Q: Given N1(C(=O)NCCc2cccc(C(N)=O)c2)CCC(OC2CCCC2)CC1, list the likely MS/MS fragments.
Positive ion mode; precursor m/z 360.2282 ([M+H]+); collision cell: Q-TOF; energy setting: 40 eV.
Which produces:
| m/z | rel. int. |
|---|---|
| 80.0503 | 2 |
| 82.0655 | 28 |
| 84.0812 | 100 |
| 102.0917 | 5 |
| 128.0709 | 22 |
| 131.0492 | 2 |
| 148.0761 | 5 |
| 170.1539 | 3 |
| 174.0550 | 5 |
| 191.0818 | 3 |
